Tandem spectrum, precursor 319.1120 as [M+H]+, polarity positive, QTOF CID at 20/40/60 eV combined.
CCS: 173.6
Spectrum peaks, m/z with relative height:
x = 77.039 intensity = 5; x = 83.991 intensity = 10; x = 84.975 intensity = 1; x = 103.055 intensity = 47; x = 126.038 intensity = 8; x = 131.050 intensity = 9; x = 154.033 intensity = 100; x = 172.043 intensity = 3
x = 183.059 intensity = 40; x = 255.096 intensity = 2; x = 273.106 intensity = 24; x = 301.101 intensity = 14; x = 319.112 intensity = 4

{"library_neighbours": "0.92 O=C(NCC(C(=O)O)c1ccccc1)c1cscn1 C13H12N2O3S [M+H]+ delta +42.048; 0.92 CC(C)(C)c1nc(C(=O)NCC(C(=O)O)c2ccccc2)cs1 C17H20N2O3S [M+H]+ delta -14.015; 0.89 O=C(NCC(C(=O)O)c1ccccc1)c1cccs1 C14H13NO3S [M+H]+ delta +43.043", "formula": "C16H18N2O3S", "fragments": "183.059 C8H11N2OS+, 154.033 C7H8NOS+, 103.055 C8H7+", "diagnostic_ions": "77.039 = phenyl", "smiles": "CC(C)c1nc(C(=O)NCC(C(=O)O)c2ccccc2)cs1"}
